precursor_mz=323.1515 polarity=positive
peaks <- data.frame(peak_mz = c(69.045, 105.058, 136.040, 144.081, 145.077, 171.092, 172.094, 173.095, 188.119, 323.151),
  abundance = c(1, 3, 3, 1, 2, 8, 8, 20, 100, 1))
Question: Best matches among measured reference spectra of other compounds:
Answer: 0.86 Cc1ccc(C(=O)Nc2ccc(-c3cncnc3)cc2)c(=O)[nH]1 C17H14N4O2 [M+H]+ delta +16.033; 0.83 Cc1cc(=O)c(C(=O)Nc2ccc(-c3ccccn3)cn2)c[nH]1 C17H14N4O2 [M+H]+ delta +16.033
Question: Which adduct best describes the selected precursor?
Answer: [M+H]+
Question: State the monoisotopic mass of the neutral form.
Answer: 322.1430
Question: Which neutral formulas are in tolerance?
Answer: C11H23F4N2O2P (+2.8 ppm), C18H18N4O2 (+3.9 ppm), C16H28Cl2O2 (-7.5 ppm); 36 CHNOPSFCl formulas within 10 ppm
Question: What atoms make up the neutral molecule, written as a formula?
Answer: C18H18N4O2
Question: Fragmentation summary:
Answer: 188.119 C11H14N3+; 171.092 C11H11N2+
Question: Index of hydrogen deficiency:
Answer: 12
Question: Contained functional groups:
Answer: amide, benzene ring, pyridine, imidazole
Question: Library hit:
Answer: N-{1-[4-(1H-imidazol-1-yl)phenyl]ethyl}-6-methyl-2-oxo-1,2-dihydropyridine-3-carboxamide
Question: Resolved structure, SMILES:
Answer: Cc1ccc(C(=O)NC(C)c2ccc(-n3ccnc3)cc2)c(=O)[nH]1
Question: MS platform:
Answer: Bruker timsTOF Pro 2
Question: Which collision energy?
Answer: 40 eV
Question: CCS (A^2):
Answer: 190.5
